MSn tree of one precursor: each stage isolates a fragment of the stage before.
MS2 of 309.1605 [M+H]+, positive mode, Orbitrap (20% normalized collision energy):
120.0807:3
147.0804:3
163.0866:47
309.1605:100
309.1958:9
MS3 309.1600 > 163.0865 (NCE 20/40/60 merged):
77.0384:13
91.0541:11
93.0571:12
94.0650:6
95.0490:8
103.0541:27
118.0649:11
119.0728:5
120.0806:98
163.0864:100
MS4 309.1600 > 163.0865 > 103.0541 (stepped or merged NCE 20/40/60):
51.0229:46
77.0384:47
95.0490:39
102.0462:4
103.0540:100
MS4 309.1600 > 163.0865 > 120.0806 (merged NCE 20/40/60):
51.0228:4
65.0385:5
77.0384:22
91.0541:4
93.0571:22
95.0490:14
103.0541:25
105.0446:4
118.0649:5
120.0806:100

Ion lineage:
C19H21N2O2+ -(C10H10O)-> C9H11N2O+ -(CH4N2O)-> C8H7+
C19H21N2O2+ -(C10H10O)-> C9H11N2O+ -(CHNO)-> C8H10N+
1. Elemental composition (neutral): C19H20N2O2
2. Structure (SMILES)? O=C(CCCc1ccccc1)Nc1ccc2c(c1)C(=O)NCC2
